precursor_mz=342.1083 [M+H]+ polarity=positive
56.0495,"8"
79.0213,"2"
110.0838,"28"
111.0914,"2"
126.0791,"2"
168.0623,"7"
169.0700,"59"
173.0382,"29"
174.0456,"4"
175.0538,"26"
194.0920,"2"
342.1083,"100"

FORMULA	C15H17F2N3O2S
GROUPS	aniline nitrogen; sulfonamide; benzene ring; pyrazole; aryl fluoride
SMILES	Cc1nn(C)c(C)c1S(=O)(=O)N1CCCc2cc(F)c(F)cc21
NAME	6,7-difluoro-1-[(1,3,5-trimethyl-1H-pyrazol-4-yl)sulfonyl]-1,2,3,4-tetrahydroquinoline
INSTRUMENT	Orbitrap ID-X
COLLISION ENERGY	NCE 20
